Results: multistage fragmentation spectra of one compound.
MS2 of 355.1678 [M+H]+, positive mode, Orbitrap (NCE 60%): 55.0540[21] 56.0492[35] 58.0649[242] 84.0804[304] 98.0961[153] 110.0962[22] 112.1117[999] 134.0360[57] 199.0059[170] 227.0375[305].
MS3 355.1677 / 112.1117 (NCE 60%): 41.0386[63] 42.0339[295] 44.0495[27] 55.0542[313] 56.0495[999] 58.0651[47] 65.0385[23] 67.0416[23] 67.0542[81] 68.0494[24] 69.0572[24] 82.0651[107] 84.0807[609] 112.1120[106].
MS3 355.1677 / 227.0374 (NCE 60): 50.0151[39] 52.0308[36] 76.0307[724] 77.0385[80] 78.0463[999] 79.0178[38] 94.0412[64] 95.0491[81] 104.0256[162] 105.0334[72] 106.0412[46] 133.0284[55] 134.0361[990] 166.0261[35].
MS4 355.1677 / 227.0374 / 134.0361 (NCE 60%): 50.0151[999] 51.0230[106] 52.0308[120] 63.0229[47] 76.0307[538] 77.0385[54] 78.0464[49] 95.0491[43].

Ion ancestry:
C17H27N2O4S+, minus C10H13NO4S gives C7H14N+
C17H27N2O4S+, minus C7H16N2 gives C10H11O4S+, minus C2H5O2S gives C8H6O2+
Formula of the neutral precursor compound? C17H26N2O4S. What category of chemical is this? Benzenesulfonyl compounds. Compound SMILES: CCN1CCCC1CNC(=O)c1cc(S(=O)(=O)CC)ccc1OC. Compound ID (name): Sultopride.
